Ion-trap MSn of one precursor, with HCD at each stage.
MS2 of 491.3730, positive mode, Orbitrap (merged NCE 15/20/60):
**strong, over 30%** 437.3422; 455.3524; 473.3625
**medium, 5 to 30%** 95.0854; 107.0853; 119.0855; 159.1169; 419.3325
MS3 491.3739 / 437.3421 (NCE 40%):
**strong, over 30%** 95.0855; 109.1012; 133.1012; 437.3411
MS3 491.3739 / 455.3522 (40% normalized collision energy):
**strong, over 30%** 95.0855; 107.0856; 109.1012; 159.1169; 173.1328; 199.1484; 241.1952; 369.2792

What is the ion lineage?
C30H51O5+, minus H6O3 gives C30H45O2+
C30H51O5+, minus H4O2 gives C30H47O3+
{"adduct": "[M+H-H2O]+", "formula": "C30H52O6", "class": "Triterpenoids", "np_class": "Terpenoids > Triterpenoids", "name": "Fasciculol C", "smiles": "CC(C)(O)C(O)CCC(CO)C1CCC2(C)C3=C(CC(O)C12C)C1(C)CC(O)C(O)C(C)(C)C1CC3"}
